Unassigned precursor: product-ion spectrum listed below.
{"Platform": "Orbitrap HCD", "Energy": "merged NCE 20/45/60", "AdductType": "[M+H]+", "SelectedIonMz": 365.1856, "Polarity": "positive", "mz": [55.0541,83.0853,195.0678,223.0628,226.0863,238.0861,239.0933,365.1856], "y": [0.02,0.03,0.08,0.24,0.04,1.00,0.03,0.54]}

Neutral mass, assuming [M+H]+: 365.1856 - 1.0073 = 364.1783 Da.
Only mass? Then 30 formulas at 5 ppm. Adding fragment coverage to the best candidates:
C12H22F2N8O3 +0.1 ppm, 76%
C14H28N4O5S +0.8 ppm, 75%
C22H24N2O3 -1.0 ppm, 98%
C13H26FN6O3P -1.3 ppm, 76%
C15H29FN4OS2 +4.5 ppm, 75%
We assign C22H24N2O3, which fits the MS/MS peaks best (-1.0 ppm; RDBE = 12).
Annotated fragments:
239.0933 C15H13NO2+, loss of C7H12NO
238.0861 C15H12NO2+, loss of C7H13NO
226.0863 C14H12NO2+, loss of C8H13NO
223.0628 C14H9NO2+, loss of C8H16NO
195.0678 C13H9NO+, loss of C9H16NO2
83.0853 C6H11+, loss of C16H14N2O3
These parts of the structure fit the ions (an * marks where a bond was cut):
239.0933 *Cc1ccc(-c2nc3cc(OC)ccc3o2)cc1
238.0861 *Cc1ccc(-c2nc3cc(OC)ccc3o2)cc1
226.0863 *c1ccc(-c2nc3cc(OC)ccc3o2)cc1
223.0628 *c1ccc(-c2nc3cc(OC)ccc3o2)cc1
Correct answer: COc1ccc2oc(-c3ccc(CNC(=O)C4CCCCC4)cc3)nc2c1 with formula C22H24N2O3
